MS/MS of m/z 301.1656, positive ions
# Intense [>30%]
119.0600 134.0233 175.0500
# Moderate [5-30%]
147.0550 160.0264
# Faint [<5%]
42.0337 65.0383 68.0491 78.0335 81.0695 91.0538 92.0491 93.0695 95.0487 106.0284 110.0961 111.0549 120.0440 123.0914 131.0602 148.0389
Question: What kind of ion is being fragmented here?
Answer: [M+H]+
Question: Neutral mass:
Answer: 300.1586
Question: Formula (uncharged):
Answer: C16H20N4O2
Question: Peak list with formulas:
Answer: 175.0500 C9H7N2O2+, 160.0264 C8H4N2O2+, 147.0550 C8H7N2O+, 134.0233 C7H4NO2+, 119.0600 C7H7N2+, 92.0491 C6H6N+, 78.0335 C5H4N+, 42.0337 C2H4N+
Question: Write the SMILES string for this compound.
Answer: C12(N)CCCC1CN(C(=O)c1occc1-c1cnn(C)c1)C2
Question: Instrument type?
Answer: Orbitrap ID-X
Question: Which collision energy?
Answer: NCE 60
